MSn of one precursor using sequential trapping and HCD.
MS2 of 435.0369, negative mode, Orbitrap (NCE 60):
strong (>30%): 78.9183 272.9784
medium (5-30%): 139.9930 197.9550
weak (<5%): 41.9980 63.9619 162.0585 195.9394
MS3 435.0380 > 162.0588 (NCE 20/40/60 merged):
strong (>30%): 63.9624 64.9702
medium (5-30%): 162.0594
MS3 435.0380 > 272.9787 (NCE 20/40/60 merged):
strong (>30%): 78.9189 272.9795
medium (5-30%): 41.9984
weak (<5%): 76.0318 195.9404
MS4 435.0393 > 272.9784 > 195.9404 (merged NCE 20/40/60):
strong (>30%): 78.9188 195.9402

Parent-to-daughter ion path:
C19H20BrN2O3S- -(C13H8BrNO)-> C6H12NO2S-
C19H20BrN2O3S- -(C6H12NO2S)-> C13H8BrNO- -(C6H5)-> C7H3BrNO-
- How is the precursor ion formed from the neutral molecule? [M-H]-
- So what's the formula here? C19H21BrN2O3S
- Propose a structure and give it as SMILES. O=C(Nc1cccc(Br)c1)c1ccc(S(=O)(=O)N(C)C2CCCC2)cc1
